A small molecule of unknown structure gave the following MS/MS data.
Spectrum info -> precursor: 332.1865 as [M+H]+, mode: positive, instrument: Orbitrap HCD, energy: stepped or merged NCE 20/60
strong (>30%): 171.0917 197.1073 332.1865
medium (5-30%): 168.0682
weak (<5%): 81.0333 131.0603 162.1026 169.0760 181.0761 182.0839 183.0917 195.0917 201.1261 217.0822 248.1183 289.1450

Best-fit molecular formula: C20H21N5. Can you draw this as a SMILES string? c1cnc2nc(C3CCN(c4ccnc(C5CC5)n4)CC3)ccc2c1.
